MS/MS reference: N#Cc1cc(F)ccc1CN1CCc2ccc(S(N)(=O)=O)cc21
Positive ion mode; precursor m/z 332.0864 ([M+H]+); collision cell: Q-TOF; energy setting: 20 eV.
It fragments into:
- above 30% of base peak: 198.046, 251.098 [C16H12FN2+], 252.104
- 5-30%: 332.087 [C16H15FN3O2S+], 118.066 [C8H8N+], 134.040 [C8H5FN+], 197.038, 151.067 [C8H8FN2+]
- below 5%: 315.060 [C16H12FN2O2S+], 268.124, 117.058 [C8H7N+], 269.111
